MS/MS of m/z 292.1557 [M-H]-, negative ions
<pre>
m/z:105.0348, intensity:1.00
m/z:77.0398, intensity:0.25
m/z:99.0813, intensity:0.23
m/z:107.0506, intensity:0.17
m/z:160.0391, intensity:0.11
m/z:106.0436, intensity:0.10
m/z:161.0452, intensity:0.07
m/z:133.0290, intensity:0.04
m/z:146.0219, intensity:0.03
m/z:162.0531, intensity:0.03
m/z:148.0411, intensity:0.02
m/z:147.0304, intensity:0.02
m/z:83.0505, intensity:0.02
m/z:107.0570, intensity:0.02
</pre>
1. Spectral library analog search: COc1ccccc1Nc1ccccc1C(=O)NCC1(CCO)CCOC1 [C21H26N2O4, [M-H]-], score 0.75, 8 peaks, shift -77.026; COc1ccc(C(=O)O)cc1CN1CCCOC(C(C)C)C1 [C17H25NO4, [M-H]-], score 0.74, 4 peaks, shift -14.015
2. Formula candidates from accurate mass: C16H23NO4 (+0.9 ppm), C13H24FNO5 (-3.0 ppm), C11H24ClN5O2 (+3.8 ppm), C9H20FN7O3 (+6.2 ppm), C16H24ClN3 (-9.9 ppm); 14 CHNOPSFCl formulas within 10 ppm
3. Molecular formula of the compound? C16H23NO4
4. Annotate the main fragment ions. 105.0348 C7H5O-, 99.0813 C6H11O-, 77.0398 C6H5-
5. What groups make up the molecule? amide; alcohol; benzene ring
6. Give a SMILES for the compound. CCC(CC)(CO)CNC(=O)c1ccc2c(c1)COCO2
7. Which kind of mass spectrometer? Bruker timsTOF Pro 2
8. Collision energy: 60 eV
9. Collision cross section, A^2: 175.5
